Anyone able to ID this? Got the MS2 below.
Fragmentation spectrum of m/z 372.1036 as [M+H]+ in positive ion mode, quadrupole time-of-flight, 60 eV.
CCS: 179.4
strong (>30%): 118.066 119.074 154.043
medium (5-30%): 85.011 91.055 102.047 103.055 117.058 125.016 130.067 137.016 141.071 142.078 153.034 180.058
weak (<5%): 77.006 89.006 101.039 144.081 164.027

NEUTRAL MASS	371.0958
PRECURSOR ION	C17H23ClNO4S+
FRAGMENTS	154.043 C8H9ClN+; 119.074 C8H9N+; 118.066 C8H8N+
DIAGNOSTIC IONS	125.016 = chlorobenzyl, 91.055 = benzyl/tropylium
FORMULA	C17H22ClNO4S
RDBE	7
GROUPS	amide, sulfone, benzene ring, morpholine, aryl chloride
SMILES	CC1COC(c2cccc(Cl)c2)CN1C(=O)C1CCCCS1(=O)=O
NAME	2-[2-(3-chlorophenyl)-5-methylmorpholine-4-carbonyl]-1lambda6-thiane-1,1-dione
